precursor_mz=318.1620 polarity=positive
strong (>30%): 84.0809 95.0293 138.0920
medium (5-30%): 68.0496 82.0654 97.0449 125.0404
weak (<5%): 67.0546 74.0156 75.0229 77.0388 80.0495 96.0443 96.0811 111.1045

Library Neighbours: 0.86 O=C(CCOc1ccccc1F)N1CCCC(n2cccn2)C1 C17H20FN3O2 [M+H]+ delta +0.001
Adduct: [M+H]+
Candidate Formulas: C17H20FN3O2 (+2.4 ppm), C17H23N3OS (-4.6 ppm), C12H18F3N7 (-9.0 ppm), C10H25FN3O5P (+9.9 ppm); 31 CHNOPSFCl formulas within 10 ppm
Formula: C17H20FN3O2
Smiles: O=C(CCOc1cccc(F)c1)N1CCCC1Cn1cccn1
Instrument: Bruker timsTOF Pro 2
Collision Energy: 60 eV
Ccs: 166.7
